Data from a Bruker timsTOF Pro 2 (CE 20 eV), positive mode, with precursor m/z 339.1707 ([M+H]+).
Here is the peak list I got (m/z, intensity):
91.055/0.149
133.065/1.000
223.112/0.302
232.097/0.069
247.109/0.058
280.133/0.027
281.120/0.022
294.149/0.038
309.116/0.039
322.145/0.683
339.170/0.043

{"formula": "C20H22N2O3", "smiles": "NC(=O)CCN(Cc1ccccc1)C(=O)C1OCCc2ccccc21"}
